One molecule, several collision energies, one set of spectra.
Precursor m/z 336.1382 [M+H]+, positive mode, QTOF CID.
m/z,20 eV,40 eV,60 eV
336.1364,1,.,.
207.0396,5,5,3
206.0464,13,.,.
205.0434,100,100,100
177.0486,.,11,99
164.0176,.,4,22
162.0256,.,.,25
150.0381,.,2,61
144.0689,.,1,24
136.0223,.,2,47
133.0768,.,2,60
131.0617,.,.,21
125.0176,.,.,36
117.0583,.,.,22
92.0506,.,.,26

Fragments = 205.0434 C10H9N2OS+; 177.0486 C9H9N2S+; 162.0256 C8H6N2S+; 144.0689 C9H8N2+; 133.0768 C8H9N2+; 131.0617 C8H7N2+; 92.0506 C6H6N+
Formula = C16H21N3O3S
Smiles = Cc1cc(C(=O)NCCC(=O)OC(C)C)c(C)n1-c1nccs1
Name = propan-2-yl 3-{[2,5-dimethyl-1-(1,3-thiazol-2-yl)-1H-pyrrol-3-yl]formamido}propanoate
